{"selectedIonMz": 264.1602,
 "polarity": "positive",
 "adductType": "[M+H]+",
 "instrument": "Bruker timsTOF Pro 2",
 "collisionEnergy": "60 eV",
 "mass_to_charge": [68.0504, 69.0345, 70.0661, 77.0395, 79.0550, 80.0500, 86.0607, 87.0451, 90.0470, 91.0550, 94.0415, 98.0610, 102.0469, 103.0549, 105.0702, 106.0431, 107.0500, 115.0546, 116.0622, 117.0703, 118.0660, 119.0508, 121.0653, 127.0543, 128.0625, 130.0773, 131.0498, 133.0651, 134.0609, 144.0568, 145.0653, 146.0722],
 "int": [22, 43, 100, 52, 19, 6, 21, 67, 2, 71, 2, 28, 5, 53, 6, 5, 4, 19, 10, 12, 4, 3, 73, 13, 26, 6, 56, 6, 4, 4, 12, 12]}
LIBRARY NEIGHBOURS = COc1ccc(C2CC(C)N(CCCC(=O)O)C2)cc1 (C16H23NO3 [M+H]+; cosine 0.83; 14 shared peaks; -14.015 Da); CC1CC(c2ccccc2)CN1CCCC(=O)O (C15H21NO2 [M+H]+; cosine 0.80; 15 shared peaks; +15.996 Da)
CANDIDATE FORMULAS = C15H21NO3 (+3.0 ppm), C13H23F2NS (+3.8 ppm), C10H22ClN5O (+6.2 ppm), C9H22N5O2P (+6.9 ppm), C8H18FN7O2 (+8.8 ppm); 9 CHNOPSFCl formulas within 10 ppm
FORMULA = C15H21NO3
DIAGNOSTIC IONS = 91.0550 = benzyl/tropylium, 77.0395 = phenyl, 70.0661 = pyrrolinium (proline/pyrrolidine immonium)
RDBE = 6
SMILES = COc1ccc(C2CCN(CCCC(=O)O)C2)cc1
